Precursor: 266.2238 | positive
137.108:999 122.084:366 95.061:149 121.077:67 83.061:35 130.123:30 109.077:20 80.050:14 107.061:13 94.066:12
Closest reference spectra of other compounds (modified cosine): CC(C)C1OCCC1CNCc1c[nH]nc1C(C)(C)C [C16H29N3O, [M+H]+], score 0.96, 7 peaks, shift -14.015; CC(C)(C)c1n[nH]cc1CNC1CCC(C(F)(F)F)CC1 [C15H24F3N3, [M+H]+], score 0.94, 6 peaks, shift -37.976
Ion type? [M+H]+
Candidate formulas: C12H28FN3O2 (-0.1 ppm), C15H27N3O (+4.2 ppm)
Which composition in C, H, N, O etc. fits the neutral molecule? C15H27N3O
What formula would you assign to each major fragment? 137.108 C8H13N2+; 130.123 C7H16NO+; 122.084 C7H10N2+; 121.077 C7H9N2+; 83.061 C4H7N2+
Functional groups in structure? alcohol, secondary amine, pyrazole
Resolved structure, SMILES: C1CC(CO)CCC1NCc1c[nH]nc1C(C)(C)C
Instrument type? Bruker timsTOF Pro 2
Energy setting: 20/40/60 eV combined
